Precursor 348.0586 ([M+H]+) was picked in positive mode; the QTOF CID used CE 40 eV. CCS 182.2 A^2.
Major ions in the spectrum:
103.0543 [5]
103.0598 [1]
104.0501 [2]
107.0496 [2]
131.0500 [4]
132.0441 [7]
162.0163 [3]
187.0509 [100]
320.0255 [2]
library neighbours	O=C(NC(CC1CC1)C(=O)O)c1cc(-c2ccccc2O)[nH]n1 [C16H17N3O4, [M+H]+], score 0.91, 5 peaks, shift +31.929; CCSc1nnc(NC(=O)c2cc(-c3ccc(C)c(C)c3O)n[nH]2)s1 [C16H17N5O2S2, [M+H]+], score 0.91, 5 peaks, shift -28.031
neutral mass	347.0511
formula	C14H13N5O2S2
smiles	CCSc1nnc(NC(=O)c2cc(-c3ccccc3O)n[nH]2)s1
name	N-[5-(ethylsulfanyl)-1,3,4-thiadiazol-2-yl]-3-(2-hydroxyphenyl)-1H-pyrazole-5-carboxamide
